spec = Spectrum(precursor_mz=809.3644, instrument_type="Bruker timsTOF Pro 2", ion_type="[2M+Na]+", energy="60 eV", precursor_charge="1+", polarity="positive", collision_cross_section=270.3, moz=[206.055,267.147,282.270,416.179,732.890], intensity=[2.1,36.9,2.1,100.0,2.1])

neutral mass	393.1875
formula	C23H27N3OS
smiles	N1(C(C)Cc2nc3ccccc3s2)CCCN(C(=O)c2cccc(C)c2)CC1
